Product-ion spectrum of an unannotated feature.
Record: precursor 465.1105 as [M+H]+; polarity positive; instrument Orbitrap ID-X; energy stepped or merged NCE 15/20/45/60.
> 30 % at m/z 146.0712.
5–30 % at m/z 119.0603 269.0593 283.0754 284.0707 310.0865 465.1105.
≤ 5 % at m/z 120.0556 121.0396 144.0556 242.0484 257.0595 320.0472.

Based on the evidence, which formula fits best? C22H18Cl2N8
Suggested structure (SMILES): Cc1cnc(-c2cnc(NCCNc3ccc(C#N)cn3)nc2-c2ccc(Cl)cc2Cl)[nH]1
